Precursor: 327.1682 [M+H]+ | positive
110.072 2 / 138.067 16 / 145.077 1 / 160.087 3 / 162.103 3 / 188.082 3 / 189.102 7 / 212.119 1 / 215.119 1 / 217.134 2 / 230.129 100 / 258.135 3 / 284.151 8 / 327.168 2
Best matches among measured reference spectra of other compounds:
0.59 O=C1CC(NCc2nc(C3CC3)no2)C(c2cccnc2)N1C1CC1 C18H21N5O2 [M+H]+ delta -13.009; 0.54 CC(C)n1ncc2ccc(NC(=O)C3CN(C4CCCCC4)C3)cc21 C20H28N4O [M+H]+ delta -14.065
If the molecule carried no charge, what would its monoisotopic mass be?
326.1604
Which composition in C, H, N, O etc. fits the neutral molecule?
C15H18N8O
Write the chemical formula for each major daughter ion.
138.067 C6H8N3O+
Neutral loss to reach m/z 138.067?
C9H11N5
Unsaturation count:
11
Translate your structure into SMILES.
Cc1ccc(NC(=O)CCCn2cncn2)cc1-n1nnnc1C
What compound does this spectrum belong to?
N-[4-methyl-3-(5-methyl-1H-1,2,3,4-tetrazol-1-yl)phenyl]-4-(1H-1,2,4-triazol-1-yl)butanamide
MS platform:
Bruker timsTOF Pro 2
Energy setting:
20 eV
CCS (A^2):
171.3
